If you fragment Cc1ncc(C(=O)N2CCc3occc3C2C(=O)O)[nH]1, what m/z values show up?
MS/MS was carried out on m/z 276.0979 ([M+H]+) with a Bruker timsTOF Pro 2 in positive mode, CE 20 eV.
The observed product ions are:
m/z:
105.035 107.050 109.040 122.061 123.045 126.067 127.053 138.067 139.039 151.040 168.066 230.093 232.109 258.088 276.099
abundance:
2 3 100 45 4 25 9 36 2 31 17 25 5 2 28
annotation:
[C7H5O+] [C7H7O+] [C5H5N2O+] [C7H8NO+] [C7H7O2+] [C5H8N3O+] - [C6H8N3O+] [C7H7O3+] [C8H7O3+] [C8H10NO3+] [C12H12N3O2+] [C12H14N3O2+] [C13H12N3O3+] [C13H14N3O4+]
CCS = 162.6
